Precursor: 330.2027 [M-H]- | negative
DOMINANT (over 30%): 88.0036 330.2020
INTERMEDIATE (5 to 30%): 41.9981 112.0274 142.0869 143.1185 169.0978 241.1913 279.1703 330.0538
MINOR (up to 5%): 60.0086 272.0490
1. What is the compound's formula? C15H29N3O5
2. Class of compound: Organooxygen compounds / Alcohols and polyols
3. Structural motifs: amide; alcohol
4. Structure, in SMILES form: CNC(=O)C(NC(=O)C(CC(C)C)C(O)C(=O)NO)C(C)(C)C
5. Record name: Marimastat
6. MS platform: Orbitrap ID-X
7. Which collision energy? stepped or merged NCE 20/30/60
